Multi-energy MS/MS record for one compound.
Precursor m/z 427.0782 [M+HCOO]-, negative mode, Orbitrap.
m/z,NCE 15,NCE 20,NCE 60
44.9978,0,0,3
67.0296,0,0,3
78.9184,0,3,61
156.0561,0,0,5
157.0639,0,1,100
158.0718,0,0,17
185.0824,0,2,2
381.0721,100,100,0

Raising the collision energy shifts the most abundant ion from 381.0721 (C19H18BrN4-) to 157.0639 (C9H7N3-).
What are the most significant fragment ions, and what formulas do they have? 381.0721 C19H18BrN4-; 158.0718 C9H8N3-; 157.0639 C9H7N3-; 78.9184 Br-. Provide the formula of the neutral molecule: C19H19BrN4. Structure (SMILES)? Brc1cccc(C2(CNC(c3cccnc3)c3ncc[nH]3)CC2)c1. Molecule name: {[1-(3-bromophenyl)cyclopropyl]methyl}[(1H-imidazol-2-yl)(pyridin-3-yl)methyl]amine.
